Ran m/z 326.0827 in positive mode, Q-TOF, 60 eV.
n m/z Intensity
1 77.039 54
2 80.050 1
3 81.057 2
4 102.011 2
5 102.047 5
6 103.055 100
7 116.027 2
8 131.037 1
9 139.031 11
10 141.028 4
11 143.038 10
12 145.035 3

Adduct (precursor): [M+H]+
Monoisotopic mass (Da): 325.0749
Composition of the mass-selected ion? C15H18Cl2N3O+
Interpreted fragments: 139.031 C8H8Cl+; 103.055 C8H7+; 77.039 C6H5+
Determine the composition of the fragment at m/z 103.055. C8H7+
Seeing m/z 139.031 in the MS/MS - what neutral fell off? C7H10ClN3O
Identify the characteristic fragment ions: 77.039 = phenyl
What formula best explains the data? C15H17Cl2N3O
Unsaturation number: 8
Groups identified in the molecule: amide; benzene ring; pyrazole; aryl chloride
Compound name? 2-(4-chloro-3,5-dimethyl-1H-pyrazol-1-yl)-N-[1-(2-chlorophenyl)ethyl]acetamide
Report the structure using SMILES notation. Cc1nn(CC(=O)NC(C)c2ccccc2Cl)c(C)c1Cl
